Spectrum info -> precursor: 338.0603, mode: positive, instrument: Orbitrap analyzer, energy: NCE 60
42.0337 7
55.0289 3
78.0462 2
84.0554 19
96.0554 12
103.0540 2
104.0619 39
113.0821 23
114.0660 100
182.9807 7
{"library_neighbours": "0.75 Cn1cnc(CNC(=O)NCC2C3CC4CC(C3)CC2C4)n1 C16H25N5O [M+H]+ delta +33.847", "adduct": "[M+H]+", "neutral_mass": "337.0538", "formula": "C13H16BrN5O", "groups": "urea; benzene ring; aryl bromide", "smiles": "Cc1nc(CNC(=O)NC(C)c2ccc(Br)cc2)n[nH]1", "name": "1-[1-(4-bromophenyl)ethyl]-3-[(3-methyl-1H-1,2,4-triazol-5-yl)methyl]urea"}
